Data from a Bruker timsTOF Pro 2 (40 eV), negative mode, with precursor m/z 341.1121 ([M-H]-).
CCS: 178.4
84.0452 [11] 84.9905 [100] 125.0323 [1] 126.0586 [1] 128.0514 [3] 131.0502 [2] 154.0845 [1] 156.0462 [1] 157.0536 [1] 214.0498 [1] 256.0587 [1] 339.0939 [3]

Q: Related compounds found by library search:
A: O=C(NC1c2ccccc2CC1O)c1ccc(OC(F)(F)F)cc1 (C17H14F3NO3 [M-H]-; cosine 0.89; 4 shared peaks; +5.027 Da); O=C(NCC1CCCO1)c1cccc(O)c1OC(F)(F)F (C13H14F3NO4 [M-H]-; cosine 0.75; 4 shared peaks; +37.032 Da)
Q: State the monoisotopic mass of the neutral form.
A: 342.1191
Q: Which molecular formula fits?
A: C16H17F3N2O3
Q: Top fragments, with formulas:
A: 84.9905 CF3O-; 84.0452 C4H6NO-
Q: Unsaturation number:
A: 8
Q: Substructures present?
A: amide; lactam; benzene ring; trifluoromethyl
Q: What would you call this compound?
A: 2-(2-oxopyrrolidin-1-yl)-N-{1-[3-(trifluoromethoxy)phenyl]cyclopropyl}acetamide
Q: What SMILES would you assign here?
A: O=C(CN1CCCC1=O)NC1(c2cccc(OC(F)(F)F)c2)CC1
